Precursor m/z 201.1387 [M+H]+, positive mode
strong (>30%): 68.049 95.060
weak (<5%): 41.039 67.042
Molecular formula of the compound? C13H16N2
Fragment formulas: 95.060 C5H7N2+
Structure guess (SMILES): Cc1cccc(C(C)c2cnc[nH]2)c1C
MS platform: Orbitrap ID-X
Energy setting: NCE 60%
